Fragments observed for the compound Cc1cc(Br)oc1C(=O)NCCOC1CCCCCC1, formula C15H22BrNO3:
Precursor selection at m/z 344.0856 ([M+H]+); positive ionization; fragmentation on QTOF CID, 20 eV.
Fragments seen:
- abundant [above 30% of base peak]: 247.992
- less abundant [5-30%]: 229.981,186.939
- low abundance [below 5%]: 230.966
